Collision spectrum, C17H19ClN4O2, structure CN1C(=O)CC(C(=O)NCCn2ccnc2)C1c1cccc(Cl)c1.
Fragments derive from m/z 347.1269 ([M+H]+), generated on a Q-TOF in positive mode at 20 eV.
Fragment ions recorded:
69.0452 = 34.2
98.0609 = 2.1
154.0425 = 22.7
279.0897 = 66.3
347.1275 = 100.0
Collision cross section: 179.4
